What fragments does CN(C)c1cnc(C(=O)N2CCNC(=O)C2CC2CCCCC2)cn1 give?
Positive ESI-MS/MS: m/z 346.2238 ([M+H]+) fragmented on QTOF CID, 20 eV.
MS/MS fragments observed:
mass = [95.0611,122.0717,150.0668,193.1092,318.2297,346.2247];
int = [0.03,0.04,1.00,0.22,0.63,0.17];
label = ["C5H7N2+","C6H8N3+","C7H8N3O+","C9H13N4O+","C17H28N5O+","C18H28N5O2+"]
